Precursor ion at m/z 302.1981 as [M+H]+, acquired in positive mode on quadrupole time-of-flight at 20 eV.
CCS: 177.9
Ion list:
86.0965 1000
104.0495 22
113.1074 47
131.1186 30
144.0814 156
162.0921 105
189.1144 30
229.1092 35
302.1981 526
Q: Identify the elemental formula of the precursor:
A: C16H24N5O+
Q: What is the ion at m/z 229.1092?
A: C12H13N4O+
Q: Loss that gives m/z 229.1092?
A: C4H11N
Q: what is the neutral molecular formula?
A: C16H23N5O
Q: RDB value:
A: 8
Q: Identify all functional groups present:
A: amide; tertiary amine; benzene ring
Q: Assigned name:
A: 2-[methyl(propan-2-yl)amino]-N-[1-(1-phenyl-1H-1,2,3-triazol-4-yl)ethyl]acetamide
Q: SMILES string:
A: CC(NC(=O)CN(C)C(C)C)c1cn(-c2ccccc2)nn1
